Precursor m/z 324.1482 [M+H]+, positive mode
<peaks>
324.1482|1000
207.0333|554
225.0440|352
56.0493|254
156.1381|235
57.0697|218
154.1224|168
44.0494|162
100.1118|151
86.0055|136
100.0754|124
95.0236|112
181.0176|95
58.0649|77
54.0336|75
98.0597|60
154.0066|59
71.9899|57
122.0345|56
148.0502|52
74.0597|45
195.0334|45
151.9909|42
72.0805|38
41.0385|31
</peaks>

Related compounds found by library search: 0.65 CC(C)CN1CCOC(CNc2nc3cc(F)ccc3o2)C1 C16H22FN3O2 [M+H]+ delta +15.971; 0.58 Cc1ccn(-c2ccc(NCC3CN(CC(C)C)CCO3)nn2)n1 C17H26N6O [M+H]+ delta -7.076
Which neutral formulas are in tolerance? C9H22ClN9S (+0.6 ppm), C13H23ClFN3O3 (-0.8 ppm), C14H21N5O2S (-2.1 ppm), C15H22N3O3P (+3.2 ppm), C14H18F5N3 (-3.6 ppm); 16 CHNOPSFCl formulas within 5 ppm
Molecular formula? C14H21N5O2S
Which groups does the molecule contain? tertiary amine; morpholine
Which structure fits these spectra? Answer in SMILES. CC(C)CN1CCOC(CNc2nnc(-c3ccon3)s2)C1
Which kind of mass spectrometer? Orbitrap ID-X
Collision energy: stepped or merged NCE 20/45/60
